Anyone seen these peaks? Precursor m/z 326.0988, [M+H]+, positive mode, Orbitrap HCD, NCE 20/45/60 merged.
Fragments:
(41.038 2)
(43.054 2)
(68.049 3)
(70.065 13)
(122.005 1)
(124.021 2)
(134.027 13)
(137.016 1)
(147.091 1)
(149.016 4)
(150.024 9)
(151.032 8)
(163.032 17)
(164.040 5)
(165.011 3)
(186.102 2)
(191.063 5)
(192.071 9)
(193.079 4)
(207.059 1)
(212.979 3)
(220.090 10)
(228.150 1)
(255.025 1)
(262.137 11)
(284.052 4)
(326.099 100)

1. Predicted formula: C14H19N3O2S2
2. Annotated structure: CCCn1nccc1-c1csc(S(=O)(=O)N2CCCC2)c1
3. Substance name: 1-PROPYL-5-[5-(PYRROLIDINE-1-SULFONYL)THIOPHEN-3-YL]-1H-PYRAZOLE
